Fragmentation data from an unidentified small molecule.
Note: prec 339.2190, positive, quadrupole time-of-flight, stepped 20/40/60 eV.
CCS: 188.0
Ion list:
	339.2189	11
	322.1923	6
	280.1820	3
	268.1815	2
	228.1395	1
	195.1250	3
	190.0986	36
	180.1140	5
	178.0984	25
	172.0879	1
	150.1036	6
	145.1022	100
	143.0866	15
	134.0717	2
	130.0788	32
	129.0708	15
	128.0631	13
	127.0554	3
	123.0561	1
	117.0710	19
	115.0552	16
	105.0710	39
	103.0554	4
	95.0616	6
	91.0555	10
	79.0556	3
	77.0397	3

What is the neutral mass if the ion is [M+H]+? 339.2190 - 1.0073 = 338.2117 Da.
Taking C20H26N4O from the 23 candidates at 10 ppm (+3.1 ppm error, RDBE 10).
Fragment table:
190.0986 C10H12N3O+, loss of C10H15N
178.0984 C9H12N3O+, loss of C11H15N
145.1022 C11H13+, loss of C9H14N4O
130.0788 C10H10+, loss of C10H17N4O
117.0710 C9H9+, loss of C11H18N4O
115.0552 C9H7+, loss of C11H20N4O
105.0710 C8H9+, loss of C12H18N4O
Note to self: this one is Cc1ccccc1C1CC(NC2CCC(=O)NC2c2ccnn2C)C1, C20H26N4O.
